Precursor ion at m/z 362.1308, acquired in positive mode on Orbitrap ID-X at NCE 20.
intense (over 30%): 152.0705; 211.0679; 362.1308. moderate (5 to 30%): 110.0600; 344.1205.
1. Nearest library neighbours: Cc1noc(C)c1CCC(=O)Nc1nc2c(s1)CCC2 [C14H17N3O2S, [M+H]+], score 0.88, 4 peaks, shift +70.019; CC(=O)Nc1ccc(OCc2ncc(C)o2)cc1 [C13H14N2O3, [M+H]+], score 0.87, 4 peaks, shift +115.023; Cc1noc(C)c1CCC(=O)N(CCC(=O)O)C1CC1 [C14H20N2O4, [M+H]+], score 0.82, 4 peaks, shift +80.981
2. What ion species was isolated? [M+H]+
3. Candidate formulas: C18H17F2N3O3 (-0.8 ppm), C22H20NO2P (+1.0 ppm), C13H17F6N3O2 (+2.8 ppm); 46 CHNOPSFCl formulas within 5 ppm
4. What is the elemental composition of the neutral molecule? C18H17F2N3O3
5. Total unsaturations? 11
6. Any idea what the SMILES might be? Fc1cc(F)ccc1-c1cc(CNC(=O)CCc2c(C)noc2C)no1
